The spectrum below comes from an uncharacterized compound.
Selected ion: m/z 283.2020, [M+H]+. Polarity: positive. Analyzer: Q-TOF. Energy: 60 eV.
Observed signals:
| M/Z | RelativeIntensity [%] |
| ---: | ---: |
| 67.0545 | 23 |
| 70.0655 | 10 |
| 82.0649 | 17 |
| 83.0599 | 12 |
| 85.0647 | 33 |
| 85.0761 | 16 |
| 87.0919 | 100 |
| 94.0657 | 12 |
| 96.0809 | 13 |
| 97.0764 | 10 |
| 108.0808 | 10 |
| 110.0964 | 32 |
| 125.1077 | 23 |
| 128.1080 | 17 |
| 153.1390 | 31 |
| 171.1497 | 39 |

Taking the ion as [M+H]+, the neutral mass is 283.2020 - 1.0073 = 282.1947 Da.
10 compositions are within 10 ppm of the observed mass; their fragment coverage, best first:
C15H26N2O3 +1.3 ppm, 100%
C13H23FN6 -7.4 ppm, 96%
C8H26N8OS -1.1 ppm, 54%
C9H27N6O2P +5.0 ppm, 54%
C8H23FN8O2 +6.8 ppm, 54%
Second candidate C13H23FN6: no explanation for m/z 128.1080. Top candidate C15H26N2O3: C7H14NO+.
Record: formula C15H26N2O3; mass accuracy +1.3 ppm; RDBE 4; chosen by fragment support.
Main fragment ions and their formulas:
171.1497 C9H19N2O+, loss of C6H8O2
153.1390 C9H17N2+, loss of C6H10O3
128.1080 C7H14NO+, loss of C8H13NO2
125.1077 C7H13N2+, loss of C8H14O3
110.0964 C7H12N+, loss of C8H15NO3
87.0919 C4H11N2+, loss of C11H16O3
85.0647 C5H9O+, loss of C10H18N2O2
82.0649 C5H8N+, loss of C10H19NO3
67.0545 C5H7+, loss of C10H20N2O3
Fragment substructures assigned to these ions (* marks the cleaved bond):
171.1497 *N1CCN(C2CCCC2O)CC1
153.1390 *C1CCCC1N1CCN(*)CC1
87.0919 *N1CCN(*)CC1
67.0545 *C1CCCC1*
Spectrum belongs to 2-[4-(oxane-4-carbonyl)piperazin-1-yl]cyclopentan-1-ol (C15H26N2O3); structure given as C(=O)(C1CCOCC1)N1CCN(C2CCCC2O)CC1.
